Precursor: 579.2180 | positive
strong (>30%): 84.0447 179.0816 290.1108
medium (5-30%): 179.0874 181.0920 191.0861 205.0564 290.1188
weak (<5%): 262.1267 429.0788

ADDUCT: [2M+H]+
NEUTRAL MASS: 289.1063
FORMULA: C14H15N3O4
FRAGMENTS: 179.0816 C9H11N2O2+; 84.0447 C4H6NO+
SMILES: CC1Oc2ccc(NC(=O)C3CCC(=O)N3)cc2NC1=O
INSTRUMENT: Bruker timsTOF Pro 2
COLLISION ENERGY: 40 eV
CCS: 229.9
